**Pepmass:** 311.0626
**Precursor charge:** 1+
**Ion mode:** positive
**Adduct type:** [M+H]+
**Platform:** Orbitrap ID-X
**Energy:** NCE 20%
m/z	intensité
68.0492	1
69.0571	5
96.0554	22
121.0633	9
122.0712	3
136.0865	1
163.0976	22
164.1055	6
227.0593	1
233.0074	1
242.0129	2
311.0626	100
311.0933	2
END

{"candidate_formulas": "C10H16FN2O4PS (+0.3 ppm), C12H14N4O2S2 (-1.6 ppm), C10H5F3N8O (+4.8 ppm); 43 CHNOPSFCl formulas within 5 ppm", "formula": "C12H14N4O2S2", "smiles": "O=S(=O)(c1cccs1)N1CCN(c2ncccn2)CC1"}
